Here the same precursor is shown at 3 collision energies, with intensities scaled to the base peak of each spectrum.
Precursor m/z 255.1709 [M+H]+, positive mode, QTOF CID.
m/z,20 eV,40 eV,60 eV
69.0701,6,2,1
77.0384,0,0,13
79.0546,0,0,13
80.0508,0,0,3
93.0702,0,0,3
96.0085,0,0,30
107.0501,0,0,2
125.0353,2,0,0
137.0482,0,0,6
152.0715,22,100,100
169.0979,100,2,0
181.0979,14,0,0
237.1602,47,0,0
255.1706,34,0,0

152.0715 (C8H10NO2+) becomes the base peak at high energy, while 169.0979 (C8H13N2O2+) holds that role at low energy.
Note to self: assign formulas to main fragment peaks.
237.1602 C13H21N2O2+, 181.0979 C9H13N2O2+, 169.0979 C8H13N2O2+, 152.0715 C8H10NO2+, 96.0085 C4H2NO2+
What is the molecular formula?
C13H22N2O3
What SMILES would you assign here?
OCC(C)(C)CNC(=O)c1cc(C(C)(C)C)on1
